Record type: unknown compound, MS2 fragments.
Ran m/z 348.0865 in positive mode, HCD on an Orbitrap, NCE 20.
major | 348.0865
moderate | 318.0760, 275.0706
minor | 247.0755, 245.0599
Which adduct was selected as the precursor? [M+H]+. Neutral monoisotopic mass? 347.0794. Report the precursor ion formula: C20H14NO5+. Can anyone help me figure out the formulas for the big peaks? 318.0760 C19H12NO4+; 275.0706 C18H11O3+; 247.0755 C17H11O2+; 245.0599 C17H9O2+. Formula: C20H13NO5. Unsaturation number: 15. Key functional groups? lactam, benzene ring. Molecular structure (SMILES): c1cc2c(c3c(-c4ccc5c(c4)OCO5)c4c(cc13)C(=O)NC4)OCO2. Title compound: Helioxanthin derivative 5-4-2.
